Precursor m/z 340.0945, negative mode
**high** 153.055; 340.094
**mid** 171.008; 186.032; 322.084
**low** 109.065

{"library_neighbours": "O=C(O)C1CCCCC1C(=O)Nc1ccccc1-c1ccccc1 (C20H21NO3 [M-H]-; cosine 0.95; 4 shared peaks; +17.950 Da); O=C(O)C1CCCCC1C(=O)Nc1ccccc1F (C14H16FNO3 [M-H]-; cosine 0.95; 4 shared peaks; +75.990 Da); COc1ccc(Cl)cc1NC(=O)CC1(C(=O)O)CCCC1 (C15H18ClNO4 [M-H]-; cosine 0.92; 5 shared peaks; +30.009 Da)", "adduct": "[M-H]-", "neutral_mass": "341.1030", "candidate_formulas": "C20H14F3NO (-2.9 ppm), C15H20NO6P (-3.1 ppm), C16H20ClNO5 (-3.6 ppm), C10H18ClF2N7S (+4.9 ppm); 37 CHNOPSFCl formulas within 5 ppm", "formula": "C16H20ClNO5", "precursor_ion": "C16H19ClNO5-", "fragments": "322.084 C16H17ClNO4-", "groups": "carboxylic acid; amide; methoxy; benzene ring; aryl chloride", "smiles": "COc1cc(NC(=O)C2CCCCC2C(=O)O)c(OC)cc1Cl", "instrument": "Orbitrap ID-X", "collision_energy": "NCE 20"}
